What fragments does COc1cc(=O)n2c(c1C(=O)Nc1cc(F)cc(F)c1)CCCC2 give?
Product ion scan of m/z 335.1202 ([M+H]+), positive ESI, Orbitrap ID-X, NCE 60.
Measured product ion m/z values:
118.065 69
122.096 148
146.060 68
148.075 181
150.055 120
150.091 97
163.063 244
164.070 77
174.055 65
178.050 861
178.086 999
180.102 80
191.058 64
206.081 708
335.120 80
